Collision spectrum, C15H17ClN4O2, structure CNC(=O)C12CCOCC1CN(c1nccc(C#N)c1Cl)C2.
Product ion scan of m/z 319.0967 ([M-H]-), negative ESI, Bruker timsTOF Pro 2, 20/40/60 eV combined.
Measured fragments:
| Product m/z | Int. |
| :--- | :--- |
| 319.0972 | 999 |
| 262.0743 | 113 |
| 244.0635 | 47 |
| 226.0988 | 51 |
| 196.0880 | 95 |
| 154.0873 | 638 |
| 152.0020 | 974 |
| 139.0628 | 45 |
| 136.0761 | 46 |
| 126.0917 | 268 |
| 116.0253 | 119 |
| 97.0657 | 154 |
